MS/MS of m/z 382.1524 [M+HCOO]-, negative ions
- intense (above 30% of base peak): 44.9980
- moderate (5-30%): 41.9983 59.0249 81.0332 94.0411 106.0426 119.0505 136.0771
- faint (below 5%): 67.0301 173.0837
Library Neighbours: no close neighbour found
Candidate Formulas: C18H19N5O2 (+1.0 ppm), C15H28FNO2S2 (-1.0 ppm), C15H23ClF3N3 (+2.8 ppm); 19 CHNOPSFCl formulas within 5 ppm
Formula: C18H19N5O2
Smiles: O=C(NCCc1ccc(O)cc1)Nc1ccn(Cc2ccccn2)n1
Instrument: Orbitrap ID-X
Collision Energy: NCE 60%
